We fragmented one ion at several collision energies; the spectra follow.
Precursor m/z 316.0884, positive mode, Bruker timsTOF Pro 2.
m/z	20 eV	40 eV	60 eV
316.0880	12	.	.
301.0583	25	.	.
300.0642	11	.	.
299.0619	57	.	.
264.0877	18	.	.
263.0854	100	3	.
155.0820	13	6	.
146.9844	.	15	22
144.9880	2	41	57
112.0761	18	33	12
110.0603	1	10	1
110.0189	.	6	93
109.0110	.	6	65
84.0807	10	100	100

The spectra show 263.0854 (C13H15N2O2S+) as the strongest signal at low energy, with 84.0807 (C5H10N+) taking its place at high energy.
adduct: [M+H]+
formula: C13H18ClN3O2S
smiles: NC(=O)N1CCCC(C(=O)NCCc2ccc(Cl)s2)C1
